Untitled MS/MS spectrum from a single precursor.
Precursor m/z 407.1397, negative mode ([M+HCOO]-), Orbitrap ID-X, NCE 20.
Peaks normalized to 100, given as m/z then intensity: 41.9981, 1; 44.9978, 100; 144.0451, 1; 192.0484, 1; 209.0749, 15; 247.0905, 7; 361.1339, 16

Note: [M+HCOO]- assumed; M = 407.1397 - 44.9982 = 362.1415 Da.
Of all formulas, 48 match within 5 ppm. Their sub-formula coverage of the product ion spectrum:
C15H16F2N8O 0.0 ppm, 100%
C17H22N4O3S +0.7 ppm, 100%
C17H19F5N2O -0.7 ppm, 100%
C10H22N10OS2 -1.2 ppm, 100%
C15H24F2N4S2 +1.2 ppm, 100%
Peak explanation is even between C17H22N4O3S and C15H16F2N8O. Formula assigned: C17H22N4O3S (+0.7 ppm, RDBE 9).
Product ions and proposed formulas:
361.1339 C17H21N4O3S-, loss of formic acid from the adduct (CH2O2)
247.0905 C13H15N2OS-, loss of C5H8N2O4
209.0749 C10H13N2OS-, loss of C8H10N2O4
Fragment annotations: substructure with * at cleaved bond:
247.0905 *CCC(*)NC(=O)NCc1cccc(CSC)c1
209.0749 *NC(=O)NCc1cccc(CSC)c1
All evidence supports C17H22N4O3S with the connectivity CSCc1cccc(CNC(=O)NC2CCOC2c2nc(C)no2)c1.
